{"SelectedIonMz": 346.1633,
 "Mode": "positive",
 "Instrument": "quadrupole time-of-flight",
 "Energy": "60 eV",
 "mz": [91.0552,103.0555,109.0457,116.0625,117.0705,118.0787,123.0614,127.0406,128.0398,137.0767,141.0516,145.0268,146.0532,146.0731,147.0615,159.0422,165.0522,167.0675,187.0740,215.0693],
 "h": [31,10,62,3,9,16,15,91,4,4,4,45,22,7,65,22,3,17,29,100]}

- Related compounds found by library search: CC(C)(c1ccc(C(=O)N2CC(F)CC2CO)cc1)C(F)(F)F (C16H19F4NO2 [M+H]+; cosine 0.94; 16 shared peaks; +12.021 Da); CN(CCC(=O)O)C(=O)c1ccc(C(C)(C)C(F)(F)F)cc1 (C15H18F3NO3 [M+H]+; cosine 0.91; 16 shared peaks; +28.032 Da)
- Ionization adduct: [M+H]+
- Possible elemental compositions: C14H24ClN5O3 (-2.2 ppm), C12H28NO8P (+2.2 ppm), C17H22F3NO3 (+2.4 ppm), C14H26F3NO3S (-7.3 ppm); 52 CHNOPSFCl formulas within 10 ppm
- What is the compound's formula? C17H22F3NO3
- 2D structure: COC1CC(CO)N(C(=O)c2ccc(C(C)(C)C(F)(F)F)cc2)C1
